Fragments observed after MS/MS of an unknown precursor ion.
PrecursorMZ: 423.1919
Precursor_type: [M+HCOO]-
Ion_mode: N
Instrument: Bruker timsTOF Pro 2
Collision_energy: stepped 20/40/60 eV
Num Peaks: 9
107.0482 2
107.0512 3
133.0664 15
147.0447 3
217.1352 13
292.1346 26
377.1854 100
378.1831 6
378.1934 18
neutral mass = 378.1943
precursor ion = C24H27N2O5-
fragments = 378.1934 C23H26N2O3-, 377.1854 C23H25N2O3-, 292.1346 C19H18NO2-, 217.1352 C13H17N2O-, 133.0664 C9H9O-
neutral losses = CH2O2 (formic acid from the adduct) to 377.1854
formula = C23H26N2O3
rdbe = 12
groups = amide; benzene ring
name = 1-(3,4-dihydro-2H-1-benzopyran-3-carbonyl)-N-(propan-2-yl)-1,2,3,4-tetrahydroquinoline-5-carboxamide
smiles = CC(C)NC(=O)c1cccc2c1CCCN2C(=O)C1COc2ccccc2C1
